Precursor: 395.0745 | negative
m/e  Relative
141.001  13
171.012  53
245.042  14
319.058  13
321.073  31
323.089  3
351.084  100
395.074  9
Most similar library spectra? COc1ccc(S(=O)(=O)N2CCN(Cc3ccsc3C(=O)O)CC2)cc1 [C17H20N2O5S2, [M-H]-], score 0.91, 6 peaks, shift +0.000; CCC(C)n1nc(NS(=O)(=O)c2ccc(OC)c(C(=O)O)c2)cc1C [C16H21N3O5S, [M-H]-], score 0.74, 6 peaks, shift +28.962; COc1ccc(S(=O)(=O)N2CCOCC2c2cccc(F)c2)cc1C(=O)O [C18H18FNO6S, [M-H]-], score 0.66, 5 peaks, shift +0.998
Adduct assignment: [M-H]-
Provide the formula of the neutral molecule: C17H20N2O5S2
Precursor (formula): C17H19N2O5S2-
Interpreted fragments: 351.084 C16H19N2O3S2-, 323.089 C15H19N2O2S2-, 321.073 C15H17N2O2S2-, 319.058 C15H15N2O2S2-, 245.042 C9H13N2O2S2-, 171.012 C7H7O3S-, 141.001 C6H5O2S-
Which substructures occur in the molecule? carboxylic acid, methoxy, tertiary amine, sulfonamide, benzene ring, piperazine, thiophene
Give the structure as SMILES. COc1ccc(S(=O)(=O)N2CCN(Cc3csc(C(=O)O)c3)CC2)cc1
Instrument: Bruker timsTOF Pro 2
Which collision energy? 20 eV
Collision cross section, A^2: 193.1
